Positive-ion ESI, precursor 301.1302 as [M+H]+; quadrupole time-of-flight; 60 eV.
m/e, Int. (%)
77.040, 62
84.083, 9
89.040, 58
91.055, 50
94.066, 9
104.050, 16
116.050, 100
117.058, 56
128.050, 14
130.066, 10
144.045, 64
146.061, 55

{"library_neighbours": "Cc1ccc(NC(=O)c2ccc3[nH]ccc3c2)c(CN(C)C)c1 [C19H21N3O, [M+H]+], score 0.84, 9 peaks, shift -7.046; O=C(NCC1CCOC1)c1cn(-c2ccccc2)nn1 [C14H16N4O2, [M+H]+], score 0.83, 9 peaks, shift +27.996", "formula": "C15H16N4O3", "fragments": "94.066 C6H8N+, 84.083 C5H10N+, 77.040 C6H5+", "diagnostic_ions": "77.040 = phenyl", "smiles": "CC1(C(=O)O)CCN(C(=O)c2cn(-c3ccccc3)nn2)C1"}
